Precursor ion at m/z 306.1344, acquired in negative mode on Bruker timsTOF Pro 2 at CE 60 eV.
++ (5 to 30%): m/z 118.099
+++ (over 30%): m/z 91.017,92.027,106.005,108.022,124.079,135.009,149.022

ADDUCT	[M-H]-
FORMULA	C16H21NO5
SMILES	C1(C(=O)O)CCC(NC(=O)c2ccc(OC)cc2OC)CC1
